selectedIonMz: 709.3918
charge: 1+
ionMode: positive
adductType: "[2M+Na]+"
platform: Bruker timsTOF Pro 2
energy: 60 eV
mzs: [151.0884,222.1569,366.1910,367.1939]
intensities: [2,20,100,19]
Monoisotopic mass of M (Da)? 343.2008
State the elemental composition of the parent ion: C36H50N10NaO4+
Formula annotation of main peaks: 366.1910 C18H25N5NaO2+, 222.1569 C10H21N3NaO+
Write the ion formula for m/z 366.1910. C18H25N5NaO2+
Assigned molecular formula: C18H25N5O2
What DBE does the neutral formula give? 9
Predicted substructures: amide; tertiary amine; benzene ring; pyrrolidine; pyrazole
Structure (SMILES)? CN(C)C(=O)C1CCCN1CCCNC(=O)c1n[nH]c2ccccc12
